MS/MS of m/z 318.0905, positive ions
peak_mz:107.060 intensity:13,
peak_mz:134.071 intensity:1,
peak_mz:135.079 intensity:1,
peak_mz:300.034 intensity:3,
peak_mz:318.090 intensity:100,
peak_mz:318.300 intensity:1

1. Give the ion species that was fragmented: [M+H]+
2. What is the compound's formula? C15H15N3O3S
3. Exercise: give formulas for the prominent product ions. 107.060 C6H7N2+
4. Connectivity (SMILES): CC(=O)c1ccc(S(=O)(=O)N2CCc3ncncc3C2)cc1
5. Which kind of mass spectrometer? Orbitrap ID-X
6. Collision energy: NCE 20%
